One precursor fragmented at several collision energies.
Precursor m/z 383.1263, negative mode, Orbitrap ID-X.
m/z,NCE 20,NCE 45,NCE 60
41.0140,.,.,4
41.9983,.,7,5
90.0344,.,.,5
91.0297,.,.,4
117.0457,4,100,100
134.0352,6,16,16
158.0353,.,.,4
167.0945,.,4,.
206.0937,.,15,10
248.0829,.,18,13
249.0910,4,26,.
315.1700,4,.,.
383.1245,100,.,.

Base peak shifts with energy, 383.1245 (C21H15N6O2-) first, then 117.0457 (C7H5N2-) at the top of the ramp.
Question: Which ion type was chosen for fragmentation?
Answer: [M-H]-
Question: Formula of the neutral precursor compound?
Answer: C21H16N6O2
Question: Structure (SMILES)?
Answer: n1cc2ccc(C(=O)Nc3cccc(Cn4nc5ccccn5c4=O)c3)cn2c1
